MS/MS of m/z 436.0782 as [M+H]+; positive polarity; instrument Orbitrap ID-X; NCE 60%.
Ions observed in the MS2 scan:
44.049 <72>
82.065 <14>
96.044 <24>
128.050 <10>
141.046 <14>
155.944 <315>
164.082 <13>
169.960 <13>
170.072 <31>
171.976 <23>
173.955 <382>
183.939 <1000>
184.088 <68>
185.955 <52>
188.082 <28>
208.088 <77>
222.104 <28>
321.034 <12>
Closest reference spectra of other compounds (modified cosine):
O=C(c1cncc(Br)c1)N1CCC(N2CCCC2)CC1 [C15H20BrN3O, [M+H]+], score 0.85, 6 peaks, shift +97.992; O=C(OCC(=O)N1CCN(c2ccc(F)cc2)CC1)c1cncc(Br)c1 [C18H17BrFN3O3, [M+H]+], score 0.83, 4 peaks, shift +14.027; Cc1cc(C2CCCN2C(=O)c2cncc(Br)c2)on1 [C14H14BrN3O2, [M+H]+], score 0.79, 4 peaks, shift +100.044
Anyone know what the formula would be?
C18H19BrFN5O2
The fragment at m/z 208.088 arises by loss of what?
C8H9BrN2O
Does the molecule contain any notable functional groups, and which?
amide; pyridine; pyrrolidine; pyrimidine; aryl fluoride; aryl bromide
What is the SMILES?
CCc1nc(N2CC3CN(C(=O)c4cncc(Br)c4)CC3C2)[nH]c(=O)c1F
